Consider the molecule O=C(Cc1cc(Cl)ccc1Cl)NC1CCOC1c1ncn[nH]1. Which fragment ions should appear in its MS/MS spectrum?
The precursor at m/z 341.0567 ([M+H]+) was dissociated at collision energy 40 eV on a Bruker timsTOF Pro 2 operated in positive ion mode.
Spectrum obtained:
M/Z: 158.9771 137.0832 155.0937 125.0831 110.0719 120.0565 86.0607
Relative intensity: 999 739 639 295 205 71 56
annotation: [C7H5Cl2+] - [C6H11N4O+] [C5H9N4+] [C5H8N3+] [C6H6N3+] [C4H8NO+]
Collision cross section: 169.1
